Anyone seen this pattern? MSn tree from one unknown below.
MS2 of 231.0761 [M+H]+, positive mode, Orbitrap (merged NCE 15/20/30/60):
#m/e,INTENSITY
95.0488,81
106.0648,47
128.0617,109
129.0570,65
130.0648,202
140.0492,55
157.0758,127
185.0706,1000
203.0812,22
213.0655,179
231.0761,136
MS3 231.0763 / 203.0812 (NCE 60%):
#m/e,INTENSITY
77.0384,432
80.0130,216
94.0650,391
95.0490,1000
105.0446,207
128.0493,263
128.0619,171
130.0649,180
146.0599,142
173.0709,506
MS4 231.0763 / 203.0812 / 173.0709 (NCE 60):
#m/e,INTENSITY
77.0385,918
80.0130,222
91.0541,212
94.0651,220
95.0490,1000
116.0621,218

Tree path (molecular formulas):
C12H11N2O3+, minus CO gives C11H11N2O2+, minus CH2O gives C10H9N2O+
Q: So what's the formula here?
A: C12H10N2O3
Q: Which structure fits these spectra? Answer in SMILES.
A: O=C(O)Cn1nc(-c2ccccc2)ccc1=O
